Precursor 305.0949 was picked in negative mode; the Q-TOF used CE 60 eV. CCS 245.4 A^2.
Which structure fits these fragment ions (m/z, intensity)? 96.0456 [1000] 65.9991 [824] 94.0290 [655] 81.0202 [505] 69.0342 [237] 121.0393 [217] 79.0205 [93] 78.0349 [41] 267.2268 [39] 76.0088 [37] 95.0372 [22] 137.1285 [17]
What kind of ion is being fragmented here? [M-H]-. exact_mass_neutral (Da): 306.1016. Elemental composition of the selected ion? C15H14FN2O4-. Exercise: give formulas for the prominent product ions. 96.0456 C5H6NO-, 94.0290 C5H4NO-, 65.9991 C3NO-. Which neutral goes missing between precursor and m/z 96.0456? C10H8FNO3. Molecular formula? C15H15FN2O4. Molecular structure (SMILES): Cc1noc(C)c1C(=O)NCC(C(=O)O)c1ccc(F)cc1. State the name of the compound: 3-[(3,5-dimethyl-1,2-oxazol-4-yl)formamido]-2-(4-fluorophenyl)propanoic acid.
